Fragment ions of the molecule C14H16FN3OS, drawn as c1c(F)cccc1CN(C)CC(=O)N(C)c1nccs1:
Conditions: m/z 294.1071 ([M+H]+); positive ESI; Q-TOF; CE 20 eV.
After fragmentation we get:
[152.0878, 1.00] C9H11FN+, [155.0279, 0.23] C6H7N2OS+, [109.0454, 0.13] C7H6F+, [294.1076, 0.08] C14H17FN3OS+, [127.0332, 0.02]
Ion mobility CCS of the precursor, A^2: 163.8
